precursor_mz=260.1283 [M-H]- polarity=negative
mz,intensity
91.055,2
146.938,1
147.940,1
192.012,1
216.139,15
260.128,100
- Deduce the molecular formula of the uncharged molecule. C15H19NO3
- Fragment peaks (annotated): 216.139 C14H18NO-
- What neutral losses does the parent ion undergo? CO2 (carbon dioxide) to 216.139
- What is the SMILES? Cc1ccccc1C(=O)NC1(C(=O)O)CCCCC1
- Which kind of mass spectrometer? Orbitrap ID-X
- Energy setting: NCE 20%
